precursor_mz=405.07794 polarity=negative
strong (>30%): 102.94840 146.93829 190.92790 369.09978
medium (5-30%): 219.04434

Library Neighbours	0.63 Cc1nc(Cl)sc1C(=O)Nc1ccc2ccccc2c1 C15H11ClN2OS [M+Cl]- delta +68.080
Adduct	[M+Cl]-
Candidate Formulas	C20H19ClN2O3 (+0.3 ppm), C11H21F3O10 (-0.4 ppm), C12H19N8O2PS (-1.1 ppm), C11H23F4N2O3PS (-4.8 ppm), C12H16FN8O3P (+5.0 ppm); 61 CHNOPSFCl formulas within 5 ppm
Formula	C20H19ClN2O3
Class	Benzenoids > Benzene and substituted derivatives > Anilides
Smiles	COc1ccc(NC(=O)c2ccc(NC3=C(C)C(=O)CC3)c(Cl)c2)cc1
Instrument	Orbitrap ID-X
Collision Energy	merged NCE 15/20/60
